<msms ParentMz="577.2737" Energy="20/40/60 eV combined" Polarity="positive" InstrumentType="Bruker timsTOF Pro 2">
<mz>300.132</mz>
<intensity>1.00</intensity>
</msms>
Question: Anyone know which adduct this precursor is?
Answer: [2M+Na]+
Question: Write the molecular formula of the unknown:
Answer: C14H19N3O3
Question: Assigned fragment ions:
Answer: 300.132 C14H19N3NaO3+
